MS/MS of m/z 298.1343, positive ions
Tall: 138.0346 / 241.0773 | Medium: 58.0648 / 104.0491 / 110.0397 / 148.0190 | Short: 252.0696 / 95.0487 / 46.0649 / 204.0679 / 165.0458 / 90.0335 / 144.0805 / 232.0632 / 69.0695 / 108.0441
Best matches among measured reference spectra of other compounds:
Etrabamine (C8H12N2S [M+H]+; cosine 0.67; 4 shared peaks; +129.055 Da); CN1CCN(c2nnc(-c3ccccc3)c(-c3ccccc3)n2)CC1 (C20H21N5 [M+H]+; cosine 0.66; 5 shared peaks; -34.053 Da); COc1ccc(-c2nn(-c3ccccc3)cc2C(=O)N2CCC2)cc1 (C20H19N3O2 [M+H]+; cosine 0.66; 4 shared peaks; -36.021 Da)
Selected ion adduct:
[M+H]+
What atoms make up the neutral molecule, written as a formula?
C17H16FN3O
Note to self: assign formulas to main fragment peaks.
252.0696 C15H9FN2O+; 241.0773 C14H10FN2O+; 148.0190 C8H3FNO+; 58.0648 C3H8N+
What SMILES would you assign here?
CCC(N)c1nc2cccc(F)c2c(=O)n1-c1ccccc1
MS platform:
Orbitrap ID-X
CE:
NCE 60
